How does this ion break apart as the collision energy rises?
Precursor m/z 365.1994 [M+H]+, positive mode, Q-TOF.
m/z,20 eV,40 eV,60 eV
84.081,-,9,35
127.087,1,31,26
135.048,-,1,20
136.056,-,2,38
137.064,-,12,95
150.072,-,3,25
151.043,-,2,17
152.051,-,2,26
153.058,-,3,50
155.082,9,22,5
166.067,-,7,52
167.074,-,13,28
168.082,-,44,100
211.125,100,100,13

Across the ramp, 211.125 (C11H16FN2O+) is the base peak at the low end and 168.082 (C9H11FNO+) at the high end.
{"fragments": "211.125 C11H16FN2O+; 168.082 C9H11FNO+; 166.067 C9H9FNO+; 155.082 C7H11N2O2+; 152.051 C8H7FNO+; 150.072 C9H9FN+; 137.064 C8H8FN+; 136.056 C8H7FN+", "formula": "C18H25FN4O3", "smiles": "COc1cc(N2CCN(C(=O)NC3C(=O)NCCC3C)CC2)ccc1F"}
